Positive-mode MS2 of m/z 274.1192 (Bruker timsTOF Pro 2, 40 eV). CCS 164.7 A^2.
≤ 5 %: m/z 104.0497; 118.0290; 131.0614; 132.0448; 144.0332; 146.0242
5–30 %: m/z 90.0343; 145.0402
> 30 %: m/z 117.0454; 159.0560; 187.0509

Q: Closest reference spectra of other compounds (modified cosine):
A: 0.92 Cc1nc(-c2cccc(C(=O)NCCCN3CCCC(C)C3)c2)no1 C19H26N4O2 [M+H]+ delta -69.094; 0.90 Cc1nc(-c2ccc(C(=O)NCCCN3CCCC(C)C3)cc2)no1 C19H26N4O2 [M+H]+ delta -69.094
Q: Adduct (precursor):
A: [M+H]+
Q: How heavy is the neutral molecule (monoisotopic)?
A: 273.1113
Q: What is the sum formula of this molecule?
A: C14H15N3O3
Q: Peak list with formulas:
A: 187.0509 C10H7N2O2+; 159.0560 C9H7N2O+; 145.0402 C8H5N2O+; 117.0454 C7H5N2+; 90.0343 C6H4N+
Q: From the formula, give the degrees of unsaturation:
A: 9
Q: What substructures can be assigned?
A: amide; benzene ring; morpholine
Q: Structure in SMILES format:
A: Cc1nc(-c2cccc(C(=O)N3CCOCC3)c2)no1
